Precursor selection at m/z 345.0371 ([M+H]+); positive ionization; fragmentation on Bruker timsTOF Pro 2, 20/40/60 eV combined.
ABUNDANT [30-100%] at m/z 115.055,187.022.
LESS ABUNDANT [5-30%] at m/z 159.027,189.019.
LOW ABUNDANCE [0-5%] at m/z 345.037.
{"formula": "C16H12N2O3S2", "fragments": "187.022 C11H7OS+, 159.027 C10H7S+", "smiles": "O=C(O)c1csc(CNC(=O)c2sccc2-c2ccccc2)n1"}
